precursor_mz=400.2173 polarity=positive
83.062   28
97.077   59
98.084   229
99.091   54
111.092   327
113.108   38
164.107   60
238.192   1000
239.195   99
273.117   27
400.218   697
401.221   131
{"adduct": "[M+H]+", "candidate_formulas": "C21H29N5OS (+1.9 ppm), C17H34FNO6S (+2.3 ppm), C22H30N3O2P (+6.2 ppm); 61 CHNOPSFCl formulas within 10 ppm", "formula": "C21H29N5OS", "fragments": "238.192 C13H24N3O+; 111.092 C6H11N2+; 98.084 C5H10N2+", "smiles": "C1CCCCC1NC(=O)CN1CCN(Cc2nnc(-c3ccccc3)s2)CC1", "instrument": "Bruker timsTOF Pro 2", "collision_energy": "stepped 20/40/60 eV", "ccs": "206.7"}
